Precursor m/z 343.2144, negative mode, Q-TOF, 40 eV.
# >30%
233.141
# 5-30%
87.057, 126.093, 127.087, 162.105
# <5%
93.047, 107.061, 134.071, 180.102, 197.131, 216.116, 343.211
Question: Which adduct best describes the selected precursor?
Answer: [M-H]-
Question: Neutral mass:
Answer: 344.2212
Question: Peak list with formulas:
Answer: 233.141 C12H17N4O-, 162.105 C9H12N3-, 127.087 C6H11N2O-, 126.093 C7H12NO-, 107.061 C6H7N2-, 87.057 C3H7N2O-
Question: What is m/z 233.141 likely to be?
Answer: C12H17N4O-
Question: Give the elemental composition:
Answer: C19H28N4O2
Question: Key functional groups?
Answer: amide; pyridine; pyrrolidine
Question: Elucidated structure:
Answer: C1C(NC(=O)C(C)NC(=O)C2CCCCC2)CCN1c1ccccn1
